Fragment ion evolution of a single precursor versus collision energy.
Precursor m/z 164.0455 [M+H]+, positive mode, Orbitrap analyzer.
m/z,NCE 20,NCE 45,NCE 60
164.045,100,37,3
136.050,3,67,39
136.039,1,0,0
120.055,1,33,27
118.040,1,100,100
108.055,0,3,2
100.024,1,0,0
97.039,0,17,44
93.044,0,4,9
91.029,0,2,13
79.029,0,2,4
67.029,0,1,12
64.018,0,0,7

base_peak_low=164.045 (C7H6N3O2+); base_peak_high=118.040 (C6H4N3+)
1. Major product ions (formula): 136.050 C6H6N3O+, 120.055 C6H6N3+, 118.040 C6H4N3+
2. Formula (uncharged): C7H5N3O2
3. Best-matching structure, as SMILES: O=C(O)c1cnc2nccn2c1
4. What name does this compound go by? IMIDAZO[1,2-A]PYRIMIDINE-6-CARBOXYLIC ACID
